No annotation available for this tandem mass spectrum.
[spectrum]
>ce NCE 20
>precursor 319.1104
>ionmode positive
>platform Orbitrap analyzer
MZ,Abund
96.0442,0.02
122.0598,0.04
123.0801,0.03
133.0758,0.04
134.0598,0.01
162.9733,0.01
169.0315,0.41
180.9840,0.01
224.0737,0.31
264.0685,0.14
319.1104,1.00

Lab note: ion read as [M+H]+, so M = 319.1104 - 1.0073 = 318.1031 Da.
We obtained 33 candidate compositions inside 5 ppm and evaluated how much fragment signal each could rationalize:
C10H19N6O2PS +1.1 ppm, 84%
C16H18N2O3S -2.2 ppm, 98%
C9H15FN8O2S +2.7 ppm, 84%
C14H12F2N6O -3.0 ppm, 98%
C8H20ClFN6O2S -3.1 ppm, 45%
C16H18N2O3S or C14H12F2N6O? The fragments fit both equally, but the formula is C16H18N2O3S (-2.2 ppm, RDBE 9).
Fragment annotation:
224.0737 C11H14NO2S+, loss of C5H5NO
169.0315 C8H9O2S+, loss of C8H10N2O
133.0758 C8H9N2+, loss of C8H10O3S
122.0598 C7H8NO+, loss of C9H11NO2S
Portions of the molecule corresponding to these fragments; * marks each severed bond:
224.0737 *C1CN(S(=O)(=O)c2ccc(C)c(C)c2)C1
169.0315 *S(=O)(=O)c1ccc(C)c(C)c1
Identified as 3-{[1-(3,4-dimethylbenzenesulfonyl)azetidin-3-yl]oxy}pyridine (C16H18N2O3S); SMILES: c1(OC2CN(S(=O)(=O)c3ccc(C)c(C)c3)C2)cccnc1
